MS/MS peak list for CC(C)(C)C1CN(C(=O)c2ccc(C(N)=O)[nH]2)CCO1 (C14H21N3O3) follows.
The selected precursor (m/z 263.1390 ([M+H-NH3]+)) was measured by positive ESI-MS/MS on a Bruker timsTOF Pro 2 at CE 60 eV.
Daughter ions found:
[92.014, 100] <C5H2NO+>, [120.009, 71] <C6H2NO2+>, [64.020, 10], [79.055, 6] <C6H7+>, [77.040, 5], [65.023, 5], [93.059, 4] <C6H7N+>
CCS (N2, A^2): 160.7
